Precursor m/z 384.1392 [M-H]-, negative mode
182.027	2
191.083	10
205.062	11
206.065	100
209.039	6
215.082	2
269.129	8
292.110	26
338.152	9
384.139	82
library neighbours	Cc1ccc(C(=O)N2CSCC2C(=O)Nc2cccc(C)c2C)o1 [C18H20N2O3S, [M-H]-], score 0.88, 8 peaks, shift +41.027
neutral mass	385.1460
formula	C20H23N3O3S
smiles	CCOc1ncccc1C(=O)N1CSCC1C(=O)Nc1ccc(C)c(C)c1
name	N-(3,4-dimethylphenyl)-3-(2-ethoxypyridine-3-carbonyl)-1,3-thiazolidine-4-carboxamide
instrument	Bruker timsTOF Pro 2
collision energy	20 eV
ccs	195.6
